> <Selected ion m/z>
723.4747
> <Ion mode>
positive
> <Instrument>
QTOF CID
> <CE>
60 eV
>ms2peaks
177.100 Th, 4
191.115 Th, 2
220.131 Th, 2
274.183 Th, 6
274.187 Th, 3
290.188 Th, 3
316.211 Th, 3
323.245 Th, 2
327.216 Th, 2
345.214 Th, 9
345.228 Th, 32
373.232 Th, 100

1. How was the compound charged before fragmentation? [2M+Na]+
2. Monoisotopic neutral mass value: 350.2430
3. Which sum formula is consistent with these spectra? C17H30N6O2
4. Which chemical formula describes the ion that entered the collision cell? C34H60N12NaO4+
5. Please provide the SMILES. CN1CCN(C(=O)CCNC2CCCCC2n2cc(CO)nn2)CC1
